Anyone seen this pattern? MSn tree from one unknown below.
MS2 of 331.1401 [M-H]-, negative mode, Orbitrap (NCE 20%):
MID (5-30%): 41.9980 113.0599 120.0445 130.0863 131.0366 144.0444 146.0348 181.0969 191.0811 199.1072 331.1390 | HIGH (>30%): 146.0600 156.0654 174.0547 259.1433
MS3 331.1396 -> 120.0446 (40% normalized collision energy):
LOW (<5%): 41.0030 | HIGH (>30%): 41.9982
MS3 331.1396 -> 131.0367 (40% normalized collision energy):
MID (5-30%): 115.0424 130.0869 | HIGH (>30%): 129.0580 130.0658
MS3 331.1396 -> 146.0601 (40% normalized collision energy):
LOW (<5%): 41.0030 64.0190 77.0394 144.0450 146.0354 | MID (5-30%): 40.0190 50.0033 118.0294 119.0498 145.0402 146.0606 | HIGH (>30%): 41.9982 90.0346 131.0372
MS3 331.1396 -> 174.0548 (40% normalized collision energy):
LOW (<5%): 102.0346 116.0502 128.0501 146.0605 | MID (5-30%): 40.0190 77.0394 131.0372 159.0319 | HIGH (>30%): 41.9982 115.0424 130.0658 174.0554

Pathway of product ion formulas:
C16H19N4O4- -(C9H13N3O3)-> C7H6NO-
C16H19N4O4- -(C8H13O3)-> C8H6N4O-
1. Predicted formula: C16H20N4O4
2. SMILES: N(C(=O)C(C)n1nnc2ccccc2c1=O)C(C(=O)O)C(C)CC
3. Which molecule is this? EiM07-17605
